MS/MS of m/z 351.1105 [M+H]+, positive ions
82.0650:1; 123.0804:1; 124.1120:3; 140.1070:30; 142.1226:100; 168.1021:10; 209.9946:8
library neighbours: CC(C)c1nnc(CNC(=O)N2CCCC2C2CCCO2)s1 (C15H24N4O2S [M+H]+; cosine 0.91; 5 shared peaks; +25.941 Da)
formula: C13H17F3N4O2S
fragments: 209.9946 C5H3F3N3OS+; 168.1021 C9H14NO2+; 142.1226 C8H16NO+; 140.1070 C8H14NO+; 124.1120 C8H14N+
smiles: O=C(Nc1nnc(CC(F)(F)F)s1)N1CCCC1C1CCCO1
instrument: Orbitrap ID-X
collision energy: 30% (normalized)
